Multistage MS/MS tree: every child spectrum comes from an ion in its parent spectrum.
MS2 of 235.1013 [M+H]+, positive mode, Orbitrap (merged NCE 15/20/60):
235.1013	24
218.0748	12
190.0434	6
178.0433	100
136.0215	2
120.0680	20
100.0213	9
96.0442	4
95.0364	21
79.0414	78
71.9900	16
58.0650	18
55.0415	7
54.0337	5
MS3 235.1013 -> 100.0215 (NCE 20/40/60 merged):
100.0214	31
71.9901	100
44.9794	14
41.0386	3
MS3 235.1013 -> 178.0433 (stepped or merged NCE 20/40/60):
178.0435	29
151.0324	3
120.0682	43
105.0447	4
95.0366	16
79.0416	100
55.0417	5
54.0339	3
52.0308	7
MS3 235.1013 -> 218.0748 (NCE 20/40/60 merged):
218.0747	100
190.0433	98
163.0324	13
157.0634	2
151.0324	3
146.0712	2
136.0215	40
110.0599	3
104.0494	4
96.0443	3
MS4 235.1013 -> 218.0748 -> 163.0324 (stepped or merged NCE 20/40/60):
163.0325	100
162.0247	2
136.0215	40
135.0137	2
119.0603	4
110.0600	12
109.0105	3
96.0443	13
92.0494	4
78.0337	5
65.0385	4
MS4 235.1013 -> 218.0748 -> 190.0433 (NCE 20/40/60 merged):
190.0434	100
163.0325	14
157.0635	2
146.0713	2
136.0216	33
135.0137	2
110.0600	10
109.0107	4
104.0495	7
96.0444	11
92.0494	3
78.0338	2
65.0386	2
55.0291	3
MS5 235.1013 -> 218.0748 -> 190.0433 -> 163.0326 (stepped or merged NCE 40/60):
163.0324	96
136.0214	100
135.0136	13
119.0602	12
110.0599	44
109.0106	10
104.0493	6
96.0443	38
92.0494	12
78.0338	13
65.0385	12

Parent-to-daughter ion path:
C11H15N4S+ -(C7H9N3)-> C4H6NS+
C11H15N4S+ -(C3H7N)-> C8H8N3S+
C11H15N4S+ -(H3N)-> C11H12N3S+ -(C3H5N)-> C8H7N2S+
C11H15N4S+ -(H3N)-> C11H12N3S+ -(C2H4)-> C9H8N3S+ -(CHN)-> C8H7N2S+
Which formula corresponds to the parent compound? C11H14N4S. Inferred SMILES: S=C(NN=C(C)c1ccccn1)N1CCC1.
